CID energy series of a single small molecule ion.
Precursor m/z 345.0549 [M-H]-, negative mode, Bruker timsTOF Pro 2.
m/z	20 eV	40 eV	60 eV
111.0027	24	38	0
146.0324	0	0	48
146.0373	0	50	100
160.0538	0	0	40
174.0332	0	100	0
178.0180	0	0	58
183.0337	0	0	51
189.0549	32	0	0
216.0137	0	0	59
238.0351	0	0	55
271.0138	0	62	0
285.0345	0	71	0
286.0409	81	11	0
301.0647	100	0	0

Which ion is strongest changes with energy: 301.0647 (C15H13N2O3S-) at the low end, 146.0373 (C9H6O2-) at the high end.
Which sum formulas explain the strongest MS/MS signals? 301.0647 C15H13N2O3S-; 286.0409 C14H10N2O3S-; 285.0345 C14H9N2O3S-; 160.0538 C10H8O2-; 146.0373 C9H6O2-; 111.0027 C4H3N2S-
Provide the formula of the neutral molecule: C16H14N2O5S
Write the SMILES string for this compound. COc1cccc2c1OCC(C(=O)NCc1nc(C(=O)O)cs1)=C2
